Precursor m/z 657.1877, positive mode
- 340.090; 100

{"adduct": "[2M+Na]+", "neutral_mass": "317.0998", "formula": "C16H16FN3OS", "instrument": "Bruker timsTOF Pro 2", "collision_energy": "20/40/60 eV combined", "ccs": "240.1"}
